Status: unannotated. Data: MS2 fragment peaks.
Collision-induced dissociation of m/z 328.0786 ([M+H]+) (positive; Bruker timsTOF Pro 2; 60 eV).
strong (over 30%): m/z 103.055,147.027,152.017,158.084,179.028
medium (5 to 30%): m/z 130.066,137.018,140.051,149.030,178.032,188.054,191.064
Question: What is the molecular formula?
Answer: C13H17N3O3S2
Question: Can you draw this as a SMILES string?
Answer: O=S(=O)(Cc1nc2sc3c(c2c(=O)[nH]1)CCCCC3)NC
